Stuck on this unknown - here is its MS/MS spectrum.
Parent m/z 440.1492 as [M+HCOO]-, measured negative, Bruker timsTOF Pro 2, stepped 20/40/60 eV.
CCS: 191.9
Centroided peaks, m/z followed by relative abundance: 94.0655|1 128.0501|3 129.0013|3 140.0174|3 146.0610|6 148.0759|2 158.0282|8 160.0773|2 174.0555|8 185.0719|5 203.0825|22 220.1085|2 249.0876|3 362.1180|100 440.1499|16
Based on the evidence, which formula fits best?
C18H25N3O5S
Proposed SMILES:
c1(C(=O)NC)cccc(CCNC(=O)N2CC3C(OC)CS(=O)(=O)C3C2)c1
